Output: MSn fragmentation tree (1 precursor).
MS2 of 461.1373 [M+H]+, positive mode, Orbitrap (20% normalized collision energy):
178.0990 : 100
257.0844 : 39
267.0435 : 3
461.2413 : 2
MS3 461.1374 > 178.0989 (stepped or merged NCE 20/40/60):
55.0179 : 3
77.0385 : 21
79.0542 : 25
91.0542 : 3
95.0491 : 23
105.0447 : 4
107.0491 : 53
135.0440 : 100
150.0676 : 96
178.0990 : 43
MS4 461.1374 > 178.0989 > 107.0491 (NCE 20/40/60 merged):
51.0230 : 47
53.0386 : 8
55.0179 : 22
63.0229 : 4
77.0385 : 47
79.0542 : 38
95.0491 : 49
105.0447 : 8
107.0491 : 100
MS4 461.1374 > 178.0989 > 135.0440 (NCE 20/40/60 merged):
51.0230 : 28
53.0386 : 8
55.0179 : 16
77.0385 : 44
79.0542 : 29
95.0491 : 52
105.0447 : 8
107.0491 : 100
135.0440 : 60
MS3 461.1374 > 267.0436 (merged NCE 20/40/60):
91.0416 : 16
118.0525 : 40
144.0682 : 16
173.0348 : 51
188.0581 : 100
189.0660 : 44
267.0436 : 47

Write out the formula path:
C22H25N2O7S+ -(C11H11N2O5S)-> C11H14O2+ -(C4H7O)-> C7H7O+
C22H25N2O7S+ -(C11H11N2O5S)-> C11H14O2+ -(C3H7)-> C8H7O2+
C22H25N2O7S+ -(C11H14O3)-> C11H11N2O4S+
Q: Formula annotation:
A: C22H24N2O7S
Q: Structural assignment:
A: CCOc1cc(C(CS(C)(=O)=O)N2C(=O)c3cccc(NC(C)=O)c3C2=O)ccc1OC
Q: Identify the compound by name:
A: Apremilast
